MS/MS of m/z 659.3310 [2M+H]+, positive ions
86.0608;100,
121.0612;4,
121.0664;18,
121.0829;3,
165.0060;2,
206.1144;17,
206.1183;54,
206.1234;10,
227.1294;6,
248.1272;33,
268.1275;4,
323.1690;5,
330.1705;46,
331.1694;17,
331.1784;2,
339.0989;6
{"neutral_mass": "329.1627", "formula": "C19H23NO4", "smiles": "COc1ccc(CCC(=O)N2CCOCC2c2ccc(C)o2)cc1", "instrument": "Bruker timsTOF Pro 2", "collision_energy": "stepped 20/40/60 eV"}
